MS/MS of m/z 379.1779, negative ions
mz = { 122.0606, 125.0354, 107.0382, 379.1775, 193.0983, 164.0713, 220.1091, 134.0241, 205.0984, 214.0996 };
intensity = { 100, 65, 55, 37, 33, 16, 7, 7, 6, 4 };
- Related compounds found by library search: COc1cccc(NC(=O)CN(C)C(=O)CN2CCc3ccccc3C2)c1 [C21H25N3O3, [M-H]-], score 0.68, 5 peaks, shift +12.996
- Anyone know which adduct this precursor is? [M-H]-
- Neutral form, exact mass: 380.1848
- Determine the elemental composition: C21H24N4O3
- If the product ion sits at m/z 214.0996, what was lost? C9H11NO2
- Compound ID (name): 2-({[3-(4-ethylphenyl)-1,2,4-oxadiazol-5-yl]methyl}(methyl)amino)-N-(3-methoxyphenyl)acetamide
- Please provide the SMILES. CCc1ccc(-c2noc(CN(C)CC(=O)Nc3cccc(OC)c3)n2)cc1
- MS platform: Bruker timsTOF Pro 2
- Which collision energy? 20/40/60 eV combined
- CCS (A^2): 209.5
